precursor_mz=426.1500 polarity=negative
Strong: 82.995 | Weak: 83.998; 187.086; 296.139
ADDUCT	[M+HCOO]-
FORMULA	C21H23N3O2S
FRAGMENTS	82.995 C4H3S-
GROUPS	amide; benzene ring; indole; piperidine; thiophene
SMILES	CCn1cc(C(=O)N2CCC(NC(=O)c3ccsc3)CC2)c2ccccc21
NAME	N-[1-(1-ethyl-1H-indole-3-carbonyl)piperidin-4-yl]thiophene-3-carboxamide
INSTRUMENT	Bruker timsTOF Pro 2
COLLISION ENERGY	60 eV
CCS	206.3
